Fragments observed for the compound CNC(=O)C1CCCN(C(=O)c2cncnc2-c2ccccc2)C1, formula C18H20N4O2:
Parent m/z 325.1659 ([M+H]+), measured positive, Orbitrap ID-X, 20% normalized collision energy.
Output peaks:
(183.0556, 100) [C11H7N2O+]
(325.1664, 82) [C18H21N4O2+]
(125.1073, 49) [C7H13N2+]
(294.1244, 23) [C17H16N3O2+]
(266.1292, 18) [C16H16N3O+]
(307.1561, 5) [C18H19N4O+]
(141.1024, 4) [C7H13N2O+]
(185.0713, 2) [C11H9N2O+]
